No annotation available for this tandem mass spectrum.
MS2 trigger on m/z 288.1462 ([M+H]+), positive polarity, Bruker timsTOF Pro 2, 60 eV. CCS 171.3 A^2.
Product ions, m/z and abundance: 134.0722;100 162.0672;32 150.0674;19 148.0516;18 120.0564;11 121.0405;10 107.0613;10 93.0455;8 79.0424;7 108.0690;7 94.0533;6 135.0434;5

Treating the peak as [M+H]+ leaves a neutral of 288.1462 - 1.0073 = 287.1389 Da.
The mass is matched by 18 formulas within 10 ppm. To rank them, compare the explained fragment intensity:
C14H17N5O2 +2.4 ppm, 100%
C9H18ClN9 +5.4 ppm, 84%
C11H18FN5O3 -1.5 ppm, 79%
C14H17N5O2 accounts for the largest share of fragment intensity and is selected (+2.4 ppm, RDBE 9).
MS2 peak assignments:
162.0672 C8H8N3O+, loss of C6H10N2O
150.0674 C7H8N3O+, loss of C7H10N2O
148.0516 C7H6N3O+, loss of C7H12N2O
134.0722 C7H8N3+, loss of C7H10N2O2
121.0405 C6H5N2O+, loss of C8H13N3O
120.0564 C6H6N3+, loss of C8H12N2O2
108.0690 C6H8N2+, loss of C8H10N3O2
107.0613 C6H7N2+, loss of C8H11N3O2
93.0455 C5H5N2+, loss of C9H13N3O2
Fragment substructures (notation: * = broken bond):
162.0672 *Cn1c(=O)n(C)c2ccncc21
150.0674 *n1c(=O)n(C)c2ccncc21
148.0516 *n1c(=O)n(C)c2ccncc21
Candidate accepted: C(c1nc(CC(C)C)no1)n1c(=O)n(C)c2ccncc21, C14H17N5O2.
